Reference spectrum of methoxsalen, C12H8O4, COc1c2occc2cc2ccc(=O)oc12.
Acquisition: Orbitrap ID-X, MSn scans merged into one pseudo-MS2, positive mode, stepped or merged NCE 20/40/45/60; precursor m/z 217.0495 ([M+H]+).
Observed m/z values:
moz = { 63.023, 64.031, 89.038, 90.046, 95.049, 97.007, 115.054, 118.041, 131.049, 145.028, 146.036, 161.060, 174.031, 185.023, 189.054, 202.026, 217.049 };
y = { 5, 2, 55, 24, 2, 5, 3, 13, 3, 9, 8, 40, 100, 2, 2, 52, 73 };
